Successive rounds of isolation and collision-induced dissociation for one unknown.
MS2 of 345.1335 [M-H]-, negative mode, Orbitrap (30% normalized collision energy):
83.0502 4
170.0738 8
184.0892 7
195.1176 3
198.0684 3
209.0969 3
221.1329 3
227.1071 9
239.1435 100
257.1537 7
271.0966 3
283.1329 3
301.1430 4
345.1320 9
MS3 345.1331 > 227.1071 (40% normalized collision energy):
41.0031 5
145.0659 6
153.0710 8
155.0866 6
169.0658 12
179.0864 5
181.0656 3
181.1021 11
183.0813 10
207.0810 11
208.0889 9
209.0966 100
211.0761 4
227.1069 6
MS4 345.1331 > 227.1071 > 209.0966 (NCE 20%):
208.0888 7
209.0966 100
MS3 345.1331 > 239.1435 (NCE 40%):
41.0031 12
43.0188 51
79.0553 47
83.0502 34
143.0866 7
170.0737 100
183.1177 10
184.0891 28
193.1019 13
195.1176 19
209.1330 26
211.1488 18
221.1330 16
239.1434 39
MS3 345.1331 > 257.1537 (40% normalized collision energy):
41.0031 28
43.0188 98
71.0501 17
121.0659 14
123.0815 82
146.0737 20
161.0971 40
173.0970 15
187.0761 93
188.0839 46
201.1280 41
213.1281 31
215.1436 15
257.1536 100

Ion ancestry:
C19H21O6- -(C4H6O4)-> C15H15O2- -(H2O)-> C15H13O-
C19H21O6- -(C2H2O5)-> C17H19O-
C19H21O6- -(C2O4)-> C17H21O2-
FORMULA: C19H22O6
CLASS: Diterpenoids
NAME: Gibberellin A30
SMILES: C=C1CC23CC1C(O)CC2C12C=CC(O)C(C)(C(=O)O1)C2C3C(=O)O
